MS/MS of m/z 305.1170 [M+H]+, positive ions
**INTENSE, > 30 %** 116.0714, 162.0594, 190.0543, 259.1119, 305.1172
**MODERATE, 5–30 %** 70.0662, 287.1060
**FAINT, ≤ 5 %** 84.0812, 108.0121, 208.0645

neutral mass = 304.1093
formula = C12H20N2O5S
fragments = 259.1119 C11H19N2O3S+, 162.0594 C6H12NO2S+, 116.0714 C5H10NO2+
diagnostic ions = 84.0812 = tetrahydropyridinium (piperidine type), 70.0662 = pyrrolinium (proline/pyrrolidine immonium)
rdbe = 4
smiles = CS(=O)(=O)N1CCCC(C(=O)N2CCCC2C(=O)O)C1
instrument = Bruker timsTOF Pro 2
collision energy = 20 eV
ccs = 163.8
